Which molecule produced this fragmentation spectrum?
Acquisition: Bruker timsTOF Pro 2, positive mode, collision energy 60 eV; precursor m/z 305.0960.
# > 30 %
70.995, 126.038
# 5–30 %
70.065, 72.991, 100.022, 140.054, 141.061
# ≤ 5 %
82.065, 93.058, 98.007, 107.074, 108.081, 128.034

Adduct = [M+H]+
Precursor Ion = C15H17N2O3S+
Formula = C15H16N2O3S
Groups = lactam, benzene ring, thiazole
Name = 5-{[2-(propan-2-yl)-1,3-thiazol-4-yl]methoxy}-3,4-dihydro-2H-1,4-benzoxazin-3-one
Smiles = CC(C)c1nc(COc2cccc3c2NC(=O)CO3)cs1
